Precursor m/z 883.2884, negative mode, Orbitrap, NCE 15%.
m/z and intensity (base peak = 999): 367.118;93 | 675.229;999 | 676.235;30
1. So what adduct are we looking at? [M+HCOO]-
2. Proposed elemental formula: C39H50O20
3. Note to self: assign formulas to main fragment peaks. 675.229 C33H39O15-, 367.118 C21H19O6-
4. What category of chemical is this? Flavonoids
5. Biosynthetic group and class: Shikimates and Phenylpropanoids / Flavonoids
6. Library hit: Epimedin A1
7. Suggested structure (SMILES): COc1ccc(-c2oc3c(CC=C(C)C)c(OC4OC(CO)C(O)C(O)C4O)cc(O)c3c(=O)c2OC2OC(C)C(O)C(OC3OC(CO)C(O)C(O)C3O)C2O)cc1
8. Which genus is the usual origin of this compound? Vancouveria
